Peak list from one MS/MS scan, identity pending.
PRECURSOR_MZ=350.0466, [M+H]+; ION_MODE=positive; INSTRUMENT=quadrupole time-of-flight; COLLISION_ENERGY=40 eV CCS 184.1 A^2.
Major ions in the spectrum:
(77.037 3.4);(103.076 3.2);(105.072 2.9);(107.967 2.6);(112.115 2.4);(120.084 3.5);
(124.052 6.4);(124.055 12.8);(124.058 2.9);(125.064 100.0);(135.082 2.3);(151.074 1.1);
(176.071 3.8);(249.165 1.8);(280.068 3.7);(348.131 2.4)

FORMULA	C14H11F4NO3S
SMILES	Cc1ccc(F)c(NS(=O)(=O)c2ccc(OC(F)(F)F)cc2)c1
